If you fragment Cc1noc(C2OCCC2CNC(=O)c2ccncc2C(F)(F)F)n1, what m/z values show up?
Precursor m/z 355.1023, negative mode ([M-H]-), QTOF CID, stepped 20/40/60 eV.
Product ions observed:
peak_mz Height assignment
146.022 100 C6H3F3N-
146.027 28
355.104 14 C15H14F3N4O3-
126.017 5
CCS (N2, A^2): 198.4
